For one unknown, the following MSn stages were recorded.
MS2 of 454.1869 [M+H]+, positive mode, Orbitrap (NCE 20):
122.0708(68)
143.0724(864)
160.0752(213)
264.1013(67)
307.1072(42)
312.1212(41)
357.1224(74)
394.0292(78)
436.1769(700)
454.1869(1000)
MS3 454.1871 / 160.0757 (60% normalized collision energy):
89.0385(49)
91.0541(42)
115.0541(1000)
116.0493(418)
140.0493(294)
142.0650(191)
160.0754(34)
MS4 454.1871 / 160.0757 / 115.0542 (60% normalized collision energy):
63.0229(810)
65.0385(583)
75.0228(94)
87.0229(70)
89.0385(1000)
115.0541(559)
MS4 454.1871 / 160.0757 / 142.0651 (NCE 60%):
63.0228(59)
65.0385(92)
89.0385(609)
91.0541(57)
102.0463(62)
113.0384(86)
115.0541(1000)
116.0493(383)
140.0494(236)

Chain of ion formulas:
C26H24N5O3+, minus C16H14N4O2 gives C10H10NO+, minus CH3NO gives C9H7+
C26H24N5O3+, minus C16H14N4O2 gives C10H10NO+, minus H2O gives C10H8N+
{"formula": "C26H23N5O3", "smiles": "COc1ccc(NC(=O)c2cc(C)nc3cc(C)nn23)cc1OCc1ccc2ccccc2n1"}
